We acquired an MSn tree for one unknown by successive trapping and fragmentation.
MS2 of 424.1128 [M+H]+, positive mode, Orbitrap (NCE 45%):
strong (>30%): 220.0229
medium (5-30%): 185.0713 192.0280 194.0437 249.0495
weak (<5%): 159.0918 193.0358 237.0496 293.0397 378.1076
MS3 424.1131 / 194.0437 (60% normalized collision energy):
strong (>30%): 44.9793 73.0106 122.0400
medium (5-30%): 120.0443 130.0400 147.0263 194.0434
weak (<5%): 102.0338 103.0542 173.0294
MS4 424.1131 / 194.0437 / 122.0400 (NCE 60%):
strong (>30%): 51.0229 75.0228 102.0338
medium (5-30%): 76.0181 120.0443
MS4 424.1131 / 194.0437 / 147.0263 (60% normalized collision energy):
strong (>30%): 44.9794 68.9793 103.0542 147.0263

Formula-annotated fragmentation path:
C22H19FN3O3S+, minus C12H10N2O3 gives C10H9FNS+, minus CH2FN gives C9H7S+
formula	C22H18FN3O3S
smiles	Cc1nc(-c2ccccc2F)sc1C(=O)NC(Cc1c[nH]c2ccccc12)C(=O)O
